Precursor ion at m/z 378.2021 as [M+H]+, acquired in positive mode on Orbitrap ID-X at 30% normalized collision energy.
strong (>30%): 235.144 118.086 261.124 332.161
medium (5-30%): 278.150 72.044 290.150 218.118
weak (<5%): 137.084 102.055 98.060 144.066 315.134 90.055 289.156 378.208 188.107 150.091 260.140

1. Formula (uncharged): C19H27N3O5
2. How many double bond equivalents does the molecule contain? 8
3. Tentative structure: CCOC(=O)CCNC(=O)NCC1CC(=O)N(c2ccc(OCC)cc2)C1
